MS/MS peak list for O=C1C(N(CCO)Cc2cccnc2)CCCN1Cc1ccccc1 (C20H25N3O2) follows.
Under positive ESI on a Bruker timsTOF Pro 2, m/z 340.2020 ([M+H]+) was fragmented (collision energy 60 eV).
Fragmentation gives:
[
65.0385   13 "C5H5+"
84.0808   4 "C5H10N+"
91.0546   100 "C7H7+"
92.0498   83 "C6H6N+"
94.0654   7 "C6H8N+"
107.0605   2 "C6H7N2+"
160.1129   3 "C11H14N+"
180.0809   3
181.0873   2
]
CCS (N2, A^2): 182.1
